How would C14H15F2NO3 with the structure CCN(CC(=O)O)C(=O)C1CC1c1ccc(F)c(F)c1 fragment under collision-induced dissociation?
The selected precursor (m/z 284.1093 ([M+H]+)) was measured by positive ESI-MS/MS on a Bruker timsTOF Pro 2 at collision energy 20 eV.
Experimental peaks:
abundant [over 30%]	104.071 [C4H10NO2+]	181.046 [C10H7F2O+]
less abundant [5 to 30%]	153.052 [C9H7F2+]	163.035 [C10H5F2+]
CCS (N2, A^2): 164.6
